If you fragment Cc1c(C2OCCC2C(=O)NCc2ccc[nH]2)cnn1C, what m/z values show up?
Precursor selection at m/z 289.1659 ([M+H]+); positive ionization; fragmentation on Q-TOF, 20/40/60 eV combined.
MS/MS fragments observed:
80.0499, 100;
210.1244, 92;
167.1185, 57;
97.0764, 41;
109.0766, 12;
123.0555, 12;
149.1090, 10;
135.0930, 6
